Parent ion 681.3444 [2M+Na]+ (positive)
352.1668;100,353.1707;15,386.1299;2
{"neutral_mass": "329.1773", "formula": "C15H27N3O3S", "fragments": "352.1668 C15H27N3NaO3S+", "instrument": "Bruker timsTOF Pro 2", "collision_energy": "40 eV", "ccs": "251.7"}
